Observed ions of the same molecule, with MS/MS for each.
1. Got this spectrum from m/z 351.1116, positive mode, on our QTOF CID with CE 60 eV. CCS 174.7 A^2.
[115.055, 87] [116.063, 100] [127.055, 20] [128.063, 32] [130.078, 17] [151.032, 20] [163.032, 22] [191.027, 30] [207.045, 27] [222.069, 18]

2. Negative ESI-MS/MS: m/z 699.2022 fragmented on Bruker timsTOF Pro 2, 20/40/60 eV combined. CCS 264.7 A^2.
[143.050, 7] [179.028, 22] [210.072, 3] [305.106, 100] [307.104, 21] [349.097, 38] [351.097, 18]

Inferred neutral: 350.1043 from 351.1116 as [M+H]+; 350.1047 from 699.2022 as [2M-H]-
FORMULA: C17H19ClN2O4
FRAGMENTS: from the [2M-H]- precursor, 305.106 C16H18ClN2O2-; 179.028 C10H8ClO-; 143.050 C10H7O-
SMILES: Cc1noc(C)c1N(C)C(=O)CC(C)(C(=O)O)c1ccc(Cl)cc1
